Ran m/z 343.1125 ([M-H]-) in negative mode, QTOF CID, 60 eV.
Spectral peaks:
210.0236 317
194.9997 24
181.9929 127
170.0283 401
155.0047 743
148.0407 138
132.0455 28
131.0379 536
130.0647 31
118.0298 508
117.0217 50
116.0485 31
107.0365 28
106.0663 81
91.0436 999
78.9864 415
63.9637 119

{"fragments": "210.0236 C9H8NO3S-, 181.9929 C7H4NO3S-, 170.0283 C7H8NO2S-, 155.0047 C6H5NO2S-, 131.0379 C8H5NO-, 118.0298 C7H4NO-, 91.0436 C6H5N-, 78.9864 CH3O2S-", "formula": "C18H20N2O3S", "smiles": "CC1Cc2ccccc2N1CC(=O)Nc1cccc(S(C)(=O)=O)c1"}
